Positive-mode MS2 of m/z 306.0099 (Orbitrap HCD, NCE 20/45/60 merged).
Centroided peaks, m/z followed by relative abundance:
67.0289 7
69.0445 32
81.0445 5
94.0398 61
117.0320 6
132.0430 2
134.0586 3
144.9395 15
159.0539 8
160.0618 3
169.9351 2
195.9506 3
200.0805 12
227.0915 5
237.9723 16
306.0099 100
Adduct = [M+H]+
Formula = C10H8BrN7
Groups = aniline nitrogen; pyrazole; pyrimidine; aryl bromide
Smiles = Nc1nc(-n2cccn2)nc(-n2cccn2)c1Br
Name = Taminadenant
